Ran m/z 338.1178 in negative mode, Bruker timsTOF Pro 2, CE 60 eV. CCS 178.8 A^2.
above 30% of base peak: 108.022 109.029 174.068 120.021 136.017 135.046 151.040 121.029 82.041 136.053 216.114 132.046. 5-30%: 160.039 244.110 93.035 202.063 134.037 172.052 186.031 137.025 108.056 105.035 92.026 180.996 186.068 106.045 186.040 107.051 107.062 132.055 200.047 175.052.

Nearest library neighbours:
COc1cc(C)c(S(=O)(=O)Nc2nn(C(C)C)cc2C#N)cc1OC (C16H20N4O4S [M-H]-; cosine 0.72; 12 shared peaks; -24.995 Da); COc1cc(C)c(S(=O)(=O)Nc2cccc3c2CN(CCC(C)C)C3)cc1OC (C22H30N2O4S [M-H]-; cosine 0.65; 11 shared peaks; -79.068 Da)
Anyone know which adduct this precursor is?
[M-H]-
Molecular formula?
C15H21N3O4S
Give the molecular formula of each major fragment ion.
135.046 C8H7O2-; 108.056 C5H6N3-; 82.041 C3H4N3-
Number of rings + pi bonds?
7
Q: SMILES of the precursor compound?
COc1cc(C)c(S(=O)(=O)Nc2ccnn2C(C)C)cc1OC
